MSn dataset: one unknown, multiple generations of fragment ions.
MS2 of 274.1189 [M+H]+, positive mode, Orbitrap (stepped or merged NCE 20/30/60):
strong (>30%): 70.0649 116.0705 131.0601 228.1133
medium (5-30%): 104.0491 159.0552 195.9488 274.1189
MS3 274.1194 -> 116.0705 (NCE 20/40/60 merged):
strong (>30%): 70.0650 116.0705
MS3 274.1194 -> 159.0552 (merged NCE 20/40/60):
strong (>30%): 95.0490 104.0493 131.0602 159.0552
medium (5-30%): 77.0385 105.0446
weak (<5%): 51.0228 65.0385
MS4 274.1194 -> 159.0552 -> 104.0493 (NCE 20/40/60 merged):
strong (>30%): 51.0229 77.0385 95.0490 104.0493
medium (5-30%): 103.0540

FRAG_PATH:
C14H16N3O3+ -(C9H6N2O)-> C5H10NO2+
C14H16N3O3+ -(C5H9NO2)-> C9H7N2O+ -(C2HNO)-> C7H6N+
Formula	C14H15N3O3
Smiles	O=C(O)C1CCCN1C(=O)Cc1[nH]nc2ccccc12
